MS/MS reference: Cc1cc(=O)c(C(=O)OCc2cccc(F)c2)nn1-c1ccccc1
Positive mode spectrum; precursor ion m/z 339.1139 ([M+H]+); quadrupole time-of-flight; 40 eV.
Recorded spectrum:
strong (30-100%): m/z 109.045
medium (5-30%): m/z 83.029; 185.072
weak (0-5%): m/z 142.053
